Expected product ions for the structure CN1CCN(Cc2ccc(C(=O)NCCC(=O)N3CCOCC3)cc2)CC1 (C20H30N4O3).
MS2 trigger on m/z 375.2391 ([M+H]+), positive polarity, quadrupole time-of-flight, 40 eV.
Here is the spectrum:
70.0651 6
86.0608 8
88.0757 12
91.0543 12
98.0843 6
99.0916 23
111.0925 10
114.0551 16
119.0494 100
142.0868 12
143.0735 11
148.0762 7
157.0974 9
160.0752 9
188.0716 13
189.1400 7
190.0871 17
217.1335 61
257.1290 26
288.1703 13
Collision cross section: 215.8
